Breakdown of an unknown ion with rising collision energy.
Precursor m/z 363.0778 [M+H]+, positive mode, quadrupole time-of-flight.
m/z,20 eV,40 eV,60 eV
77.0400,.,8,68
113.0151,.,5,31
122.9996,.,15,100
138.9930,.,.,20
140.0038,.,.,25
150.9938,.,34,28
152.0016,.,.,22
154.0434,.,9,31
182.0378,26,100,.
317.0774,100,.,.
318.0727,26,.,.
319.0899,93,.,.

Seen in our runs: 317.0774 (C13H18ClN2O3S+) tops the low-energy scan, 122.9996 (C7H4Cl+) tops the high-energy scan.
Fragments	319.0899 C13H20ClN2O3S+; 317.0774 C13H18ClN2O3S+; 182.0378 C9H9ClNO+; 154.0434 C8H9ClN+; 152.0016 C3H6NO4S+; 150.9938 C8H4ClO+; 122.9996 C7H4Cl+; 77.0400 C6H5+
Formula	C14H19ClN2O5S
Smiles	CCCC(NS(=O)(=O)c1cc(C(=O)NC)cc(Cl)c1C)C(=O)O
